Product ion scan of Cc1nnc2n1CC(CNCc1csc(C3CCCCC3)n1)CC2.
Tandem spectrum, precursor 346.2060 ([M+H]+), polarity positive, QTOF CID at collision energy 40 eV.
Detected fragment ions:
**TALL, 30-100%** 180.085
**MEDIUM, 5-30%** 70.995,98.006,182.081
**SHORT, 0-5%** 83.086,110.097,112.022,346.206
CCS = 182.8
